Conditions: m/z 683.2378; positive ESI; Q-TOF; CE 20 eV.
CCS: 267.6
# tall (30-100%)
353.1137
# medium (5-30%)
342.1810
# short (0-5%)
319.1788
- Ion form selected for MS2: [2M+Na]+
- What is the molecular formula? C17H19ClN4O
